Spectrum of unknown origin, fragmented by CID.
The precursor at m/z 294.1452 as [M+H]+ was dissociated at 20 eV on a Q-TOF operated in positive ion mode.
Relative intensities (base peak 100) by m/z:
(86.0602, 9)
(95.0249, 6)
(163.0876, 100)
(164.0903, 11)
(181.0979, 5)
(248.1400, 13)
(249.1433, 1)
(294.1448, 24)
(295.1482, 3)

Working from [M+H]+: M = 294.1452 - 1.0073 = 293.1379 Da.
Of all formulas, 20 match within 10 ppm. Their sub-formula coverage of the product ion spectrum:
C14H19N3O4 +1.3 ppm, 97%
C12H24NO5P -4.4 ppm, 97%
C8H20N7O3P +4.8 ppm, 97%
C13H24ClNO4 -5.0 ppm, 97%
C13H22F2NO2P +7.9 ppm, 95%
Tied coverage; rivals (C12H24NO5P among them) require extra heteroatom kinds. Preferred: C14H19N3O4, +1.3 ppm, RDBE 7.
Breaking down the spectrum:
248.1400 C13H18N3O2+, loss of formic acid (or H2O + CO) (CH2O2)
163.0876 C9H11N2O+, loss of C5H9NO3
95.0249 C4H3N2O+, loss of C10H17NO3
86.0602 C4H8NO+, loss of C10H12N2O3
Interpreted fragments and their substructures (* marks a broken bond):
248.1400 *C1COCCN1C(=O)c1ccn(C2CCCC2)n1
163.0876 *C(=O)c1ccn(C2CCCC2)n1
95.0249 *C(=O)c1ccn(*)n1
86.0602 *C1COCCN1*
The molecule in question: 4-(1-cyclopentyl-1H-pyrazole-3-carbonyl)morpholine-3-carboxylic acid (C14H19N3O4), SMILES O=C(O)C1COCCN1C(=O)c1ccn(C2CCCC2)n1.
WARNING: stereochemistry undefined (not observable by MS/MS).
